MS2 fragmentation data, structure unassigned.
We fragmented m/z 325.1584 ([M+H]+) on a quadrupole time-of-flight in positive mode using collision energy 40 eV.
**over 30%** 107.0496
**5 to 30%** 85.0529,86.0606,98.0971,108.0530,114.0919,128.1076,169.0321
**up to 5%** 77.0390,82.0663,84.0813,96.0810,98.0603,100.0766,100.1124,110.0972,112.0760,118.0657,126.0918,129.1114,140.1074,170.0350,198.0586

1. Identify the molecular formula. C16H24N2O3S
2. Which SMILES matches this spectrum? CS(=O)(=O)c1ccc(CNCC2CN(C3CC3)CCO2)cc1
